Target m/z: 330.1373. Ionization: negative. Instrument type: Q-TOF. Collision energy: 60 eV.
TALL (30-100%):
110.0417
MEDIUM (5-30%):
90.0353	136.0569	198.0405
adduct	[M-H]-
candidate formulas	C16H18FN5O2 (+0.4 ppm), C13H27F2NO2S2 (-1.7 ppm), C11H21N7O3S (+5.8 ppm), C13H22FN5O2S (-9.8 ppm); 42 CHNOPSFCl formulas within 10 ppm
formula	C16H18FN5O2
precursor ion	C16H17FN5O2-
fragments	136.0569 C8H7FN-; 110.0417 C6H5FN-; 90.0353 C6H4N-
name	N-({1-[1-(3-fluorophenyl)-2-oxopiperidin-3-yl]-1H-1,2,3-triazol-4-yl}methyl)acetamide
smiles	CC(=O)NCc1cn(C2CCCN(c3cccc(F)c3)C2=O)nn1
